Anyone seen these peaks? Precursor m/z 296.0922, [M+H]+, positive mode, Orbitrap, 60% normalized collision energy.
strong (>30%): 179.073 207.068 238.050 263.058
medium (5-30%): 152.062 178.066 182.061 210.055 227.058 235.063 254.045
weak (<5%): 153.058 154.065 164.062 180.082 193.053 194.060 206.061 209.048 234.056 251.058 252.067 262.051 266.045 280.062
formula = C17H13NO4
class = Alkaloids and derivatives > Aristolactams
smiles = COc1c(OC)c(O)c2c3c(cc4ccccc42)NC(=O)c13
name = Piperolactam D
main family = Piperaceae
